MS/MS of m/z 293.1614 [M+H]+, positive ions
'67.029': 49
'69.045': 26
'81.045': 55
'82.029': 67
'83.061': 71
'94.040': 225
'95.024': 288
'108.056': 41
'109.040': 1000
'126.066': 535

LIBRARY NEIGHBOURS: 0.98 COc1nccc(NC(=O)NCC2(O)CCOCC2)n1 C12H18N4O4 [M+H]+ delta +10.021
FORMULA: C14H20N4O3
FRAGMENTS: 126.066 C5H8N3O+; 109.040 C5H5N2O+; 95.024 C4H3N2O+
GROUPS: methoxy; urea; pyrimidine
SMILES: COc1nccc(NC(=O)NC2CCOC(C3CC3)C2)n1
NAME: 1-(2-cyclopropyloxan-4-yl)-3-(2-methoxypyrimidin-4-yl)urea
INSTRUMENT: Bruker timsTOF Pro 2
COLLISION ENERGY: 60 eV
CCS: 178.1
